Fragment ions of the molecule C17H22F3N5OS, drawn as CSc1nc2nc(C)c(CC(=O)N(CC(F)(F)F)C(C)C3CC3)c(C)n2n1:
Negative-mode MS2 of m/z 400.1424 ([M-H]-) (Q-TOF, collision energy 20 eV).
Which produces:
strong (>30%): 360.131 [C17H19FN5OS-] 340.125 [C17H18N5OS-] 380.138 [C17H20F2N5OS-]
medium (5-30%): 312.130 233.051 [C10H9N4OS-] 291.061 244.066 [C11H10N5S-] 271.053
Ion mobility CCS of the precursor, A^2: 185.5
